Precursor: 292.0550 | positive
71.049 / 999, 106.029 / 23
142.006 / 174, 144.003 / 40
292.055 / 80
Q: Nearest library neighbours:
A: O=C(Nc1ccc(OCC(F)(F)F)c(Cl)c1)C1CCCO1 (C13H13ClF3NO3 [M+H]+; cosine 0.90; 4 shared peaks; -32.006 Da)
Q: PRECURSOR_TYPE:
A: [M+H]+
Q: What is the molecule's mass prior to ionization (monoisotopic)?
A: 291.0474
Q: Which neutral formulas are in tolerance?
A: C12H12ClF2NO3 (+1.2 ppm), C7H16Cl2FN5S (-3.5 ppm), C9H6FN9S (+9.0 ppm); 47 CHNOPSFCl formulas within 10 ppm
Q: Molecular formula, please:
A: C12H12ClF2NO3
Q: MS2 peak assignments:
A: 71.049 C4H7O+
Q: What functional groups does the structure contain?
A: amide; benzene ring; aryl chloride
Q: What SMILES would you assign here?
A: O=C(Nc1ccc(OC(F)F)c(Cl)c1)C1CCCO1
Q: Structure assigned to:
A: N-[3-chloro-4-(difluoromethoxy)phenyl]oxolane-2-carboxamide
Q: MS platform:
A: Bruker timsTOF Pro 2
Q: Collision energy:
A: 20/40/60 eV combined
Q: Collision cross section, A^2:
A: 163.1
